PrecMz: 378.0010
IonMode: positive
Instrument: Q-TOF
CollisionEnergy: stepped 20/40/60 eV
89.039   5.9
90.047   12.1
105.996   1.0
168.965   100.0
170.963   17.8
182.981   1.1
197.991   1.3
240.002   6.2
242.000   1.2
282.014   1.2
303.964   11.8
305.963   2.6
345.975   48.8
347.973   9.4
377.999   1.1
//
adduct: [M+H]+
neutral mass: 376.9933
precursor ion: C13H17BrNO5S+
fragments: 345.975 C12H13BrNO4S+, 168.965 C7H6Br+, 90.047 C7H6+
neutral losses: CH4O (methanol) to 345.975
formula: C13H16BrNO5S
rdbe: 6
groups: ester, amide, methoxy, benzene ring, aryl bromide
name: methyl 3-{2-[(3-bromophenyl)methanesulfonyl]acetamido}propanoate
smiles: COC(=O)CCNC(=O)CS(=O)(=O)Cc1cccc(Br)c1
